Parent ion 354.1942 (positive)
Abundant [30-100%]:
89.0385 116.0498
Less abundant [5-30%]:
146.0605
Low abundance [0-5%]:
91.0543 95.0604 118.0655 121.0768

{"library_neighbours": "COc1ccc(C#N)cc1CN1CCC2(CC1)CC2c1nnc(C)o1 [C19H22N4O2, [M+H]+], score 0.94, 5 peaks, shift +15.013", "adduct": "[M+H]+", "neutral_mass": "353.1852", "candidate_formulas": "C13H29Cl2N7 (+2.2 ppm), C19H23N5O2 (+5.0 ppm), C11H24F5N5O2 (+5.4 ppm), C16H27ClF3N3 (+6.7 ppm); 35 CHNOPSFCl formulas within 10 ppm", "formula": "C19H23N5O2", "smiles": "CNC(=O)C1CN(Cc2cc(C#N)ccc2OC)CC1c1cnn(C)c1", "name": "(3R,4S)-1-[(5-cyano-2-methoxyphenyl)methyl]-N-methyl-4-(1-methyl-1H-pyrazol-4-yl)pyrrolidine-3-carboxamide", "instrument": "Bruker timsTOF Pro 2", "collision_energy": "60 eV", "ccs": "191.0"}
